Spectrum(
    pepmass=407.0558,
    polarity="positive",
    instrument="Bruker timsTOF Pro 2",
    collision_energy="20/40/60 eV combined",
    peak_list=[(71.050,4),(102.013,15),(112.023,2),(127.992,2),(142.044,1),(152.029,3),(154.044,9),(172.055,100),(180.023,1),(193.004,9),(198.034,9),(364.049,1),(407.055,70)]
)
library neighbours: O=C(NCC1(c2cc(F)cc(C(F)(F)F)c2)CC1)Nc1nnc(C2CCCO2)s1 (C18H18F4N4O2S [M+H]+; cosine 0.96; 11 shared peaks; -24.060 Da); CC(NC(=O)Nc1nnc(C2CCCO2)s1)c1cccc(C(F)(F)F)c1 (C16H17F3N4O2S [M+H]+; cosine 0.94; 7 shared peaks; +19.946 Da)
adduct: [M+H]+
candidate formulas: C15H14ClF3N4O2S (+1.8 ppm), C14H17F2N4O2PS2 (-3.3 ppm), C17H21Cl2O5P (-4.5 ppm), C18H16ClF4O2P (-6.7 ppm), C13H16ClFN6O2S2 (+9.0 ppm); 273 CHNOPSFCl formulas within 10 ppm
formula: C15H14ClF3N4O2S
smiles: O=C(NCc1ccc(Cl)c(C(F)(F)F)c1)Nc1nnc(C2CCCO2)s1
